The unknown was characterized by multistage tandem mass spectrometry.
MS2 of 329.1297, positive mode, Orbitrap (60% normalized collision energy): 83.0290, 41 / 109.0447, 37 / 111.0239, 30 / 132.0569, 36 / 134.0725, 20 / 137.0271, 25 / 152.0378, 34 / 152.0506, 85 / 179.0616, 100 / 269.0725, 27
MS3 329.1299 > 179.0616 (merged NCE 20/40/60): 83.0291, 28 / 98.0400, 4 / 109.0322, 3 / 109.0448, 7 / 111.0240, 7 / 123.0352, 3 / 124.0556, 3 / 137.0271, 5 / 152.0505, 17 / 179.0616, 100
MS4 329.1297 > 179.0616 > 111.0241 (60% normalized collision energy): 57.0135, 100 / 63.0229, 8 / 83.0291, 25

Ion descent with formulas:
C18H18FN2O3+ -(C9H10O2)-> C9H8FN2O+
1. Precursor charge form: [M+H]+
2. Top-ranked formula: C18H17FN2O3
3. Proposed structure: COc1ccc(C2CN(c3nc4ccc(F)cc4o3)CCO2)cc1
